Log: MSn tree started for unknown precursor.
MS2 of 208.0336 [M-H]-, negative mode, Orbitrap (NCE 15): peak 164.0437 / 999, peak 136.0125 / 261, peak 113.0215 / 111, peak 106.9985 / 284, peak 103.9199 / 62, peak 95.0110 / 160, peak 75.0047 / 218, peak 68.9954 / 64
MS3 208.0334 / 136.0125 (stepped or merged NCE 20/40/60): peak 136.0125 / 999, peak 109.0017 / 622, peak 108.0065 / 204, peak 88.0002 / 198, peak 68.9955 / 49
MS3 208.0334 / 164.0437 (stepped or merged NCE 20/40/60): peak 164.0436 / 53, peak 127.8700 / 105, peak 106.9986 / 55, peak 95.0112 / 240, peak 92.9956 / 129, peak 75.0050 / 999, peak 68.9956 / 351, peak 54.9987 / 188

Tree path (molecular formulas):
C6H5F3N3O2-, minus C3H4O2 gives C3HF3N3-
C6H5F3N3O2-, minus CO2 gives C5H5F3N3-
1. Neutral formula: C6H6F3N3O2
2. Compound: 1-ethyl-5-(trifluoromethyl)-1H-1,2,3-triazole-4-carboxylic acid
3. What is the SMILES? CCn1nnc(C(=O)O)c1C(F)(F)F
